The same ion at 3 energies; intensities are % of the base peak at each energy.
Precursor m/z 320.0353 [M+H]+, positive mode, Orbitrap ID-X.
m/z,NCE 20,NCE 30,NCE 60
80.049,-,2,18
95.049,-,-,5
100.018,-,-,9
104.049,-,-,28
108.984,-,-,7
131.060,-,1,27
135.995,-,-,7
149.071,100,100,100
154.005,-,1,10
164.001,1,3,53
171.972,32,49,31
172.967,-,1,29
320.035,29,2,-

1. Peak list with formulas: 171.972 C7H4Cl2N+, 149.071 C8H9N2O+, 131.060 C8H7N2+, 104.049 C7H6N+
2. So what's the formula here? C15H11Cl2N3O
3. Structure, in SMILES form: Cc1cc(C)n(N=Cc2c(Cl)cccc2Cl)c(=O)c1C#N
4. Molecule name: 1-[(2,6-dichlorobenzylidene)amino]-4,6-dimethyl-2-oxo-1,2-dihydropyridine-3-carbonitrile
